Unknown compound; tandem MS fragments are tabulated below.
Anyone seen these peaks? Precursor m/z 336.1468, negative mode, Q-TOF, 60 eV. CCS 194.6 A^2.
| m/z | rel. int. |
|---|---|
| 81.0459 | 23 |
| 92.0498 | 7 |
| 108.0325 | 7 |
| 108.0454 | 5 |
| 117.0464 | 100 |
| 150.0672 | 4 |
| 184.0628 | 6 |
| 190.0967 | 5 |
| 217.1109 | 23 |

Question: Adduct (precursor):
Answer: [M-H]-
Question: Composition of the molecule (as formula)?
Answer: C18H19N5O2
Question: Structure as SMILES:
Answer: Cc1[nH]ncc1C(=O)N1CCC(c2nc(-c3ccccc3)no2)CC1
